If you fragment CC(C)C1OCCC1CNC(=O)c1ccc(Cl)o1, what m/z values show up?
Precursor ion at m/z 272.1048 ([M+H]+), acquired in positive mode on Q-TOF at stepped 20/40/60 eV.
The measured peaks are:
Faint (up to 5%) | 79.0543 [C6H7+] / 100.9797 [C4H2ClO+] / 126.1283 [C8H16N+] / 242.0938 [C12H17ClNO2+]
Moderate (5 to 30%) | 67.0547 [C5H7+] / 72.9842 [C3H2Cl+] / 81.0700 [C6H9+] / 83.0859 [C6H11+] / 127.1126 [C8H15O+] / 146.0013 [C5H5ClNO2+] / 158.0013 [C6H5ClNO2+] / 254.0948 [C13H17ClNO2+] / 272.1050 [C13H19ClNO3+]
Intense (over 30%) | 109.1020 [C8H13+] / 128.9744 [C5H2ClO2+]
Ion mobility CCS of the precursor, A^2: 159.3
